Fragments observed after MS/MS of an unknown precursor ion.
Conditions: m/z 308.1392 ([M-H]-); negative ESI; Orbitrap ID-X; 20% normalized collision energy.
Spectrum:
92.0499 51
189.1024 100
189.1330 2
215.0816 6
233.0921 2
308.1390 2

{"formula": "C18H19N3O2", "smiles": "Cc1ccc(NC(=O)Nc2ccccc2)cc1N1CCCC1=O"}
